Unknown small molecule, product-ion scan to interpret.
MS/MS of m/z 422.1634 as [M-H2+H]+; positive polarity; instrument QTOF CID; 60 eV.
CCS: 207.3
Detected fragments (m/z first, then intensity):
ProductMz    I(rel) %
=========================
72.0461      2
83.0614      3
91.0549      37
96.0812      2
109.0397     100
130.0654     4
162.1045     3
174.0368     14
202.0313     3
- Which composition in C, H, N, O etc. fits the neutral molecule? C22H25N5O2S
- So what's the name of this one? N-{[1-(2-benzyl-1,3-thiazole-5-carbonyl)piperidin-4-yl]methyl}-1-methyl-1H-pyrazole-4-carboxamide
- Which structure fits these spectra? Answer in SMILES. Cn1cc(C(=O)NCC2CCN(C(=O)c3cnc(Cc4ccccc4)s3)CC2)cn1
